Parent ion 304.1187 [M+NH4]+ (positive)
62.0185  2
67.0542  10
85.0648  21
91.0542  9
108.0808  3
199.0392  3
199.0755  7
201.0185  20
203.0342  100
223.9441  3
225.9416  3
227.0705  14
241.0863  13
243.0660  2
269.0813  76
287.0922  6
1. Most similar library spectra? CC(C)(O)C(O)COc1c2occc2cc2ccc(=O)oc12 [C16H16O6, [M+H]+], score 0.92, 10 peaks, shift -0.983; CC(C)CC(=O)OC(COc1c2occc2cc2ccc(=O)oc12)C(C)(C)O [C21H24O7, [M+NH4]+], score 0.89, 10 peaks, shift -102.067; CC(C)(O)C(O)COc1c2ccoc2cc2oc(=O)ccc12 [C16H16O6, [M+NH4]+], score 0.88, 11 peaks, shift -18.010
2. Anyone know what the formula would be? C16H14O5
3. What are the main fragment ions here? 269.0813 C16H13O4+, 203.0342 C11H7O4+, 85.0648 C5H9O+
4. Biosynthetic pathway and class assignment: Shikimates and Phenylpropanoids; Coumarins
5. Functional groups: benzene ring; furan; epoxide
6. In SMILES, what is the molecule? CC1(C)OC1COc1c2occc2cc2ccc(=O)oc12
7. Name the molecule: Heraclenin
8. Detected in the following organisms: Prangos uloptera, Ammi majus and 16 more
9. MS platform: Orbitrap ID-X
10. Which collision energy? 20% (normalized)
